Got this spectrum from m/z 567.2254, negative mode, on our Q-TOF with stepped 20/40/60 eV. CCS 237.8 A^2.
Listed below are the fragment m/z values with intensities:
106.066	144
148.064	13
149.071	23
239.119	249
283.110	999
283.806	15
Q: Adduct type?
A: [2M-H]-
Q: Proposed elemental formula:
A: C16H16N2O3
Q: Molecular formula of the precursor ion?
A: C32H31N4O6-
Q: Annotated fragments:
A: 283.110 C16H15N2O3-; 239.119 C15H15N2O-; 106.066 C7H8N-
Q: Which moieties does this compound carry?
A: carboxylic acid, amide, benzene ring, pyridine
Q: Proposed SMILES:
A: Cc1ccc(C(=O)NCc2cccc(C(=O)O)c2)c(C)n1
